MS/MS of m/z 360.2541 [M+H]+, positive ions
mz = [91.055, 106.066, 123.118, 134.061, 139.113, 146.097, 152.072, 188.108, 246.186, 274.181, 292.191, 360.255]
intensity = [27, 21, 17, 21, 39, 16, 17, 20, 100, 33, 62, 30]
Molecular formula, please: C22H33NO3. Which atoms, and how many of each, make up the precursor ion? C22H34NO3+. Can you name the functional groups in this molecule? amide; benzene ring. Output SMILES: CC(C)(C)C1CC(NC(=O)C(OC2CCCC2)c2ccccc2)CCO1. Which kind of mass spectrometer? Bruker timsTOF Pro 2. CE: 20/40/60 eV combined. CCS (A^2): 193.7.
